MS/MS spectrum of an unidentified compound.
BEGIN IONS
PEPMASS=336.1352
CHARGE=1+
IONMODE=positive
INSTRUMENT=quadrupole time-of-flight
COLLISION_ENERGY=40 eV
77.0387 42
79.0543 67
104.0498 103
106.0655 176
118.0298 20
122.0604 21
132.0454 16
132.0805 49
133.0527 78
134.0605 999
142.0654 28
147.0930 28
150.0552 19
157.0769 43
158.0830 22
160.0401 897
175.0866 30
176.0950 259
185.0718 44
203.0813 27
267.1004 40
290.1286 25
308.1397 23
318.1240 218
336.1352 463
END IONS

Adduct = [M+H]+
Formula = C19H17N3O3
Smiles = Cc1ccc2oc(C(=O)Nc3ccc4c(c3)CCCC(=O)N4)cc2n1
